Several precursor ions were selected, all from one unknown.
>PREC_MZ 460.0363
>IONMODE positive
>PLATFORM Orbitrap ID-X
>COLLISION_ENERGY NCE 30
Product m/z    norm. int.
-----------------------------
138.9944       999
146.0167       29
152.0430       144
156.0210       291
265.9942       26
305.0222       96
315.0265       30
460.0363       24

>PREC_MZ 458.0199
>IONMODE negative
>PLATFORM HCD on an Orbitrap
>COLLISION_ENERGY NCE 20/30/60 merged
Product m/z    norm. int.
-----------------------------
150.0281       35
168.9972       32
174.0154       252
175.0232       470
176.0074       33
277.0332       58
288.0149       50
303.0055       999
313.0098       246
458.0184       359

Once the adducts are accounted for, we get 459.0290 from 460.0363 as [M+H]+; 459.0272 from 458.0199 as [M-H]-.
{"formula": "C18H11Cl2F4N5O", "fragments": "from the [M-H]- precursor, 303.0055 C11H4ClF4N4-, 175.0232 C5H2F3N4-, 168.9972 C7H3ClFN2-", "smiles": "O=C(NC(=Nc1cc(C(F)(F)F)[nH]n1)Nc1cc(F)cc(Cl)c1)c1cccc(Cl)c1", "name": "Parimifasor"}
